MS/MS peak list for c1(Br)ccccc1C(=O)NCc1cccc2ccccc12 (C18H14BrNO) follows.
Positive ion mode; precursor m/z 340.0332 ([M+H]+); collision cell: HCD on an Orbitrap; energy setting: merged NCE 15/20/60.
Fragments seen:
m/z:141.0693; height:100; annotation:C11H9+
m/z:182.9437; height:51; annotation:C7H4BrO+
m/z:211.9704; height:23; annotation:C8H7BrNO+
m/z:340.0328; height:6; annotation:C18H15BrNO+
m/z:115.0534; height:4
